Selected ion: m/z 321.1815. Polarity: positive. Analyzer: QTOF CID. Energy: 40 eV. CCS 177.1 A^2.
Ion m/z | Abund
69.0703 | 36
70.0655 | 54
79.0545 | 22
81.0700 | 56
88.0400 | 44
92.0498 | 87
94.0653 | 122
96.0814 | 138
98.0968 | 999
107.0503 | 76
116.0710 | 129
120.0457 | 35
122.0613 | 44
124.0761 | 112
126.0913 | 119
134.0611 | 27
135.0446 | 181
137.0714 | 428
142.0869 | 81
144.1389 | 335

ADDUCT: [M+H]+
NEUTRAL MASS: 320.1736
PRECURSOR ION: C17H25N2O4+
FRAGMENTS: 144.1389 C8H18NO+; 137.0714 C7H9N2O+; 135.0446 C8H7O2+; 126.0913 C7H12NO+; 124.0761 C7H10NO+; 98.0968 C6H12N+; 96.0814 C6H10N+; 94.0653 C6H8N+
FORMULA: C17H24N2O4
RDBE: 7
GROUPS: carboxylic acid; urea; benzene ring; piperidine
SMILES: CCOCC1CCCN(C(=O)NCc2ccc(C(=O)O)cc2)C1
NAME: 4-({[3-(ethoxymethyl)piperidine-1-carbonyl]amino}methyl)benzoic acid
